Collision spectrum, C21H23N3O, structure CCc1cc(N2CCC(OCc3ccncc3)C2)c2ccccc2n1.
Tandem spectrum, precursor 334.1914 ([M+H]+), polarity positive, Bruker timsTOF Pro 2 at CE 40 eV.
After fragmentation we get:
m/e;I [%];label
108.0456;5;C6H6NO+
158.0973;3;C11H12N+
185.1081;33;C12H13N2+
199.1238;7;C13H15N2+
213.1398;2;C14H17N2+
225.1393;24;C15H17N2+
241.1347;12;C15H17N2O+
334.1922;100;C21H24N3O+
